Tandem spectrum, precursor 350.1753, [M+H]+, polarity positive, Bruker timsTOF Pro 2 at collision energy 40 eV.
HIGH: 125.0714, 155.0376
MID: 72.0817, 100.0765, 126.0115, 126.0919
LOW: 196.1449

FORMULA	C17H24ClN5O
SMILES	CCN1CCOC(CNc2nccc(C)c2Cl)C1c1ccnn1C
NAME	3-chloro-N-{[(2S,3S)-4-ethyl-3-(1-methyl-1H-pyrazol-5-yl)morpholin-2-yl]methyl}-4-methylpyridin-2-amine
